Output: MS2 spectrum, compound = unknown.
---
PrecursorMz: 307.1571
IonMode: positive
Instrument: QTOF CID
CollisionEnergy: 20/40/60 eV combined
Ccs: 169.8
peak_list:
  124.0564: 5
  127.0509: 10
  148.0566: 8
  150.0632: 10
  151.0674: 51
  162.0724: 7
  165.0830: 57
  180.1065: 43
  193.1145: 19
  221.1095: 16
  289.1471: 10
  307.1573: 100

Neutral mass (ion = [M+H]+): 307.1571 - 1.0073 = 306.1498 Da.
Candidates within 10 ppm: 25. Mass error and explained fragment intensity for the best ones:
C16H23N2O2P +0.4 ppm, 45%
C15H19FN4O2 +2.0 ppm, 96%
C8H16F2N10O +7.1 ppm, 87%
C10H22N6O3S +7.9 ppm, 88%
C10H17F3N8 -9.8 ppm, 74%
Top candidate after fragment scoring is C15H19FN4O2 at +2.0 ppm with RDBE 8.
MS2 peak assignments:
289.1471 C15H18FN4O+, loss of water (H2O)
221.1095 C12H14FN2O+, loss of C3H6N2O
193.1145 C11H14FN2+, loss of C4H6N2O2
180.1065 C10H13FN2+, loss of C5H7N2O2
165.0830 C9H10FN2+, loss of C6H10N2O2
151.0674 C8H8FN2+, loss of C7H12N2O2
127.0509 C5H7N2O2+, loss of C10H13FN2
Structural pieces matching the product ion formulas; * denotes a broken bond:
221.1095 *C(=O)CN1CCCN(C)c2ccc(F)cc21
193.1145 *CN1CCCN(C)c2ccc(F)cc21
180.1065 *N1CCCN(C)c2ccc(F)cc21
165.0830 *N1CCCN(*)c2cc(F)ccc21
Taken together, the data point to CN1CCCN(CC(=O)N2CCNC2=O)c2cc(F)ccc21 (C15H19FN4O2).
